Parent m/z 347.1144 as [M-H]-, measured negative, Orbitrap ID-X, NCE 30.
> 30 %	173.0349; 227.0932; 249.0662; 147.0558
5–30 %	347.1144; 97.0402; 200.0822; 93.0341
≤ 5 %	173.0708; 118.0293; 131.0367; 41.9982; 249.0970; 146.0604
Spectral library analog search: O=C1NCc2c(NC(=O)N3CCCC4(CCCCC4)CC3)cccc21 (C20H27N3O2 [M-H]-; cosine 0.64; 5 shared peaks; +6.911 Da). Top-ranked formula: C19H16N4O3. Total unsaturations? 14. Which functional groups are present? amide, lactam, benzene ring, pyrazole. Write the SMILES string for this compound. Cn1cc(Oc2ccccc2C(=O)Nc2ccc3c(c2)CC(=O)N3)cn1.
